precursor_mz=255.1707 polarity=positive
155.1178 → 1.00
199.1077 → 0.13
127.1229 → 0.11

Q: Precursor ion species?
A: [M+H]+
Q: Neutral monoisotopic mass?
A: 254.1630
Q: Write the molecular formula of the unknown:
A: C13H22N2O3
Q: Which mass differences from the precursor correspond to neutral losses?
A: C4H8 (butene) to 199.1077; C5H8O2 (a Boc group, as isobutene + CO2) to 155.1178
Q: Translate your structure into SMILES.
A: CC(C)(C)OC(=O)N1CCCCC12CCNC2=O
Q: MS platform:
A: Orbitrap ID-X
Q: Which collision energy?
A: NCE 15%
